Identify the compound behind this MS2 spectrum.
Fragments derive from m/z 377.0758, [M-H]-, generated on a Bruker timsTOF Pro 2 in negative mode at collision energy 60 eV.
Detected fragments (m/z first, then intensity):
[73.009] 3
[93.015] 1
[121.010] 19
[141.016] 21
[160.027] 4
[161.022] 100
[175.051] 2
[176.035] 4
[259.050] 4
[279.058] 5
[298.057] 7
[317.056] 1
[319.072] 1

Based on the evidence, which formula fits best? C18H13F3N2O4
Compound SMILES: N(C(=O)COc1ccc(C(F)(F)F)cc1)c1ccc2c(c1)C(=O)N(C)C2=O
